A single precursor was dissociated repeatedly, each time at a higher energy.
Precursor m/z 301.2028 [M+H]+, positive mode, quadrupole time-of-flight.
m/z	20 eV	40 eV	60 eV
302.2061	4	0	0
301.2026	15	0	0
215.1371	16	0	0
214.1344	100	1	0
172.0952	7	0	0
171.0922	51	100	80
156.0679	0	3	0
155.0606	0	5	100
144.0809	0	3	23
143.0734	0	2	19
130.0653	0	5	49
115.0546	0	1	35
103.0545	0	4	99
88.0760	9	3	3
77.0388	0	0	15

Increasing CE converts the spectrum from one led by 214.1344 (C13H16N3+) to one led by 155.0606 (C10H7N2+).
Can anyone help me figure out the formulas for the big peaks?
214.1344 C13H16N3+, 171.0922 C11H11N2+, 155.0606 C10H7N2+, 144.0809 C10H10N+, 130.0653 C9H8N+, 115.0546 C9H7+, 77.0388 C6H5+
Which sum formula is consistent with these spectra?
C17H24N4O
Annotation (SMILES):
CC(CC(=O)N(C)C)NCc1cccc(-c2cnn(C)c2)c1
